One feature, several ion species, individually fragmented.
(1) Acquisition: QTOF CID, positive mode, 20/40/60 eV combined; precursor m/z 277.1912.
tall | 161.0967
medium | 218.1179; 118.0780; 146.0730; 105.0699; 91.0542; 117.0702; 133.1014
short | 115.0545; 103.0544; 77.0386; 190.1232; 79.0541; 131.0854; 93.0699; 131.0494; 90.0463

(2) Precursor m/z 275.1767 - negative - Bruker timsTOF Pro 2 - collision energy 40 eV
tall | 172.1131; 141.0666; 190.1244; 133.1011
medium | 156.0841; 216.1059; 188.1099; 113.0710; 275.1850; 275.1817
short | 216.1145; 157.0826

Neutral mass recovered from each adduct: 276.1839 from 277.1912 as [M+H]+; 276.1840 from 275.1767 as [M-H]-.
Elemental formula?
C16H24N2O2
Base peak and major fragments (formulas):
from the [M-H]- precursor, 190.1244 C12H16NO-; 172.1131 C12H14N-; 156.0841 C11H10N-; 141.0666 C6H9N2O2-; 133.1011 C10H13-
Can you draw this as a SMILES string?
c1(C(=O)NCC(=O)NCCC)ccc(C(C)(C)C)cc1
